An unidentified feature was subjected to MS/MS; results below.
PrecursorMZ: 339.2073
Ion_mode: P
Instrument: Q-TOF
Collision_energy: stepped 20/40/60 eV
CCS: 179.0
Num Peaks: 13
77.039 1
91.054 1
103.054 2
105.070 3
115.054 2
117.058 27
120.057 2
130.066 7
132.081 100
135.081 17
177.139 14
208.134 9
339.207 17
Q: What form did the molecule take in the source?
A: [M+H]+
Q: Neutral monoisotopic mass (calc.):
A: 338.1994
Q: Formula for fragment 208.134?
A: C12H18NO2+
Q: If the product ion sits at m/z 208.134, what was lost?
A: C9H9N
Q: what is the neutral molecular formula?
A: C21H26N2O2
Q: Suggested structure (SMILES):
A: CCN(C(=O)Cc1ccc(C)c(OC)c1)C1CCCc2cccnc21
